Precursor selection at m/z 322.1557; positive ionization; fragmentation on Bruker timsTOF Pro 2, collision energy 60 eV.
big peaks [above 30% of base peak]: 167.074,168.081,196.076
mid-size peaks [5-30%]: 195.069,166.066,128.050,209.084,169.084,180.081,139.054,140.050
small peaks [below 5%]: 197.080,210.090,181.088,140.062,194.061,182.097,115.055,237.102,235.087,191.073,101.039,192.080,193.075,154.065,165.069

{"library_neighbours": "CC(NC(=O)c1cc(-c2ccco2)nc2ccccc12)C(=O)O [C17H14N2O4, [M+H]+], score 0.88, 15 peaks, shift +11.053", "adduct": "[M+H]+", "candidate_formulas": "C19H19N3O2 (+2.2 ppm), C11H24ClN7S (-5.7 ppm), C15H25ClFNO3 (-7.1 ppm), C16H23N3O2S (-8.3 ppm), C14H17F2N7 (-9.1 ppm); 34 CHNOPSFCl formulas within 10 ppm", "formula": "C19H19N3O2", "rdbe": "12", "smiles": "CN1CCN(C(=O)c2cc(-c3ccco3)nc3ccccc23)CC1", "name": "2-(furan-2-yl)-4-(4-methylpiperazine-1-carbonyl)quinoline"}
